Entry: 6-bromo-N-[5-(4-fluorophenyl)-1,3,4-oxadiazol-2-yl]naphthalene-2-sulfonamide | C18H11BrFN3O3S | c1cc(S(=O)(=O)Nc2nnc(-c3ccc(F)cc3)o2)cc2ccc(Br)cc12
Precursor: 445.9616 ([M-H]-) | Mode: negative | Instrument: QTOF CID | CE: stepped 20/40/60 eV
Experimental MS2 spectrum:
m_z = [445.9615,268.9277,308.9347,204.9661,78.9193,220.9609,244.9718,177.0350];
h = [100,61,50,37,27,13,5,3];
ion = ["C18H10BrFN3O3S-","C10H6BrO2S-","","C10H6Br-","Br-","","",""]
